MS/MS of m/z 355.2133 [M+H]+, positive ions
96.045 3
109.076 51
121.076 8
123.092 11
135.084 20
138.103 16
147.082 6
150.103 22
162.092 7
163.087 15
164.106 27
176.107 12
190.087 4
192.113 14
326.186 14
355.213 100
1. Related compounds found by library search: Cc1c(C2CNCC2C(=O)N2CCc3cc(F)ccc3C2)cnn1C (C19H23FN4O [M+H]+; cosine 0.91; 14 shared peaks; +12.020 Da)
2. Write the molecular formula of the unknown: C20H26N4O2
3. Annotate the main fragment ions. 326.186 C19H24N3O2+, 192.113 C10H14N3O+, 176.107 C11H14NO+, 164.106 C10H14NO+, 163.087 C9H11N2O+, 150.103 C8H12N3+, 138.103 C7H12N3+, 109.076 C6H9N2+
4. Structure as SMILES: C1(C(=O)N2CCc3ccc(OC)cc3C2)CNCC1c1cnn(C)c1C
5. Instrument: Bruker timsTOF Pro 2
6. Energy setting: 20/40/60 eV combined
7. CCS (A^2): 186.5
